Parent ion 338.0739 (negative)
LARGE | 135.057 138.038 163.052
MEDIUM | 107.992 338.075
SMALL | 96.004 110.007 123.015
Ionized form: [M-H]-. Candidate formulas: C15H18ClN3O2S (+1.0 ppm), C10H18ClF4N3OS (+4.9 ppm), C10H16ClF2N7S (-9.7 ppm); 90 CHNOPSFCl formulas within 10 ppm. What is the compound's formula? C15H18ClN3O2S. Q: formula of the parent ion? C15H17ClN3O2S-. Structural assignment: CCN(Cc1ccc(Cl)s1)C(=O)Cc1c(C)nc(C)[nH]c1=O. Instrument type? Bruker timsTOF Pro 2. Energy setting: stepped 20/40/60 eV. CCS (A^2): 176.3.
